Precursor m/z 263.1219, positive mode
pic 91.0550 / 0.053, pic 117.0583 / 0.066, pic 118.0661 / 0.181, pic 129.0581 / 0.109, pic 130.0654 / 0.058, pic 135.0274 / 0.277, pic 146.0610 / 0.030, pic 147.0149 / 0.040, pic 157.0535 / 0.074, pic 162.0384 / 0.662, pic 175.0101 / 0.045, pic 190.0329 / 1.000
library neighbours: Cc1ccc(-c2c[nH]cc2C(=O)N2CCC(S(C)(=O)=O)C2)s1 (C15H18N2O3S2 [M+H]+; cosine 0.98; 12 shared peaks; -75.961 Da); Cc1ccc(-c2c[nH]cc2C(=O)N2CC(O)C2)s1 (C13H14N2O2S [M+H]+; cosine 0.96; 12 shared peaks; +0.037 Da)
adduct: [M+H]+
formula: C14H18N2OS
fragments: 190.0329 C10H8NOS+; 175.0101 C9H5NOS+; 162.0384 C9H8NS+; 147.0149 C8H5NS+; 146.0610 C9H8NO+
smiles: c1[nH]cc(-c2ccc(C)s2)c1C(=O)N(C)C(C)C
instrument: Bruker timsTOF Pro 2
collision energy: 40 eV
ccs: 159.8
